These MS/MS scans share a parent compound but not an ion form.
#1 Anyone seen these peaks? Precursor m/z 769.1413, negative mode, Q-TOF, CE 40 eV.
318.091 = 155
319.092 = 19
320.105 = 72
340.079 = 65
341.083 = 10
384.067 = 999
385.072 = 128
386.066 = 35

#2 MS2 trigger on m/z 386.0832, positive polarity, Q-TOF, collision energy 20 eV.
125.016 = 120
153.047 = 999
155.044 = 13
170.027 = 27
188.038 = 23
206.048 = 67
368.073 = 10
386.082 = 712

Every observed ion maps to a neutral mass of 385.0743 from 769.1413 as [2M-H]-, 385.0759 from 386.0832 as [M+H]+.
{"formula": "C17H20ClNO5S", "fragments": "from the [M+H]+ precursor, 206.048 C7H12NO4S+, 153.047 C9H10Cl+, 125.016 C7H6Cl+", "smiles": "CC(C)(C(=O)N1CC2(C1)C(C(=O)O)CCS2(=O)=O)c1ccccc1Cl"}
